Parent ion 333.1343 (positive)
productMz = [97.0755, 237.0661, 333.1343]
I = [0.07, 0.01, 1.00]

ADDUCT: [M+H]+
CANDIDATE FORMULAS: C19H16N4O2 (-0.9 ppm), C9H25N4O5PS (-3.9 ppm), C10H25ClN4O4S (-4.5 ppm); 34 CHNOPSFCl formulas within 5 ppm
FORMULA: C19H16N4O2
SMILES: Cc1cc(C(=O)Nc2cccc(-c3nc4ccccc4o3)c2)n(C)n1
INSTRUMENT: Orbitrap ID-X
COLLISION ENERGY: 20% (normalized)
